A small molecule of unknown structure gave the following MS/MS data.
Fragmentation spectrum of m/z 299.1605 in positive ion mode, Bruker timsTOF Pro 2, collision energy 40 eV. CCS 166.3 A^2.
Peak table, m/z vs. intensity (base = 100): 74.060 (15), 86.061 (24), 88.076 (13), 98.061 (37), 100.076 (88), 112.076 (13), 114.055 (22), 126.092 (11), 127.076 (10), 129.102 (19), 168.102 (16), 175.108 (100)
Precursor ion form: [M+H]+. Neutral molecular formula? C14H22N2O5. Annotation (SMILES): CC(=O)N(CC(=O)O)CC1CN(C(=O)C2CCC2)CCO1. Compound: 2-{N-[(4-cyclobutanecarbonylmorpholin-2-yl)methyl]acetamido}acetic acid.
